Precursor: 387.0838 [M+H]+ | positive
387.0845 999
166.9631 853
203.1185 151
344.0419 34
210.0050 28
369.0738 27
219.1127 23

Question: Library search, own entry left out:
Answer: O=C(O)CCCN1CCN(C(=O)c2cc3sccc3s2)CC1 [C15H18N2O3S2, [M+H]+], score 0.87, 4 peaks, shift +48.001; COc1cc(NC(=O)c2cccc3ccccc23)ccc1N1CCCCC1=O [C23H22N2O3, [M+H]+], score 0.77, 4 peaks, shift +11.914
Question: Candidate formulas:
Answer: C19H18N2O3S2 (+1.7 ppm), C17H15N4O5P (-3.8 ppm), C9H16F6N6S2 (-4.4 ppm), C11H14F4N6O3S (-4.9 ppm), C20H8F2N6O (+9.7 ppm); 197 CHNOPSFCl formulas within 10 ppm
Question: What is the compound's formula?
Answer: C19H18N2O3S2
Question: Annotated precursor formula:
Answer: C19H19N2O3S2+
Question: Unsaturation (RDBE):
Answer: 12
Question: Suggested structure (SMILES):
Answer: O=C(O)c1ccc(CN2CCN(C(=O)c3cc4sccc4s3)CC2)cc1
Question: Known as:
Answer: 4-[(4-{thieno[3,2-b]thiophene-2-carbonyl}piperazin-1-yl)methyl]benzoic acid
Question: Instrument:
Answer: Bruker timsTOF Pro 2
Question: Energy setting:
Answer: 20 eV
Question: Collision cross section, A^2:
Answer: 199.1
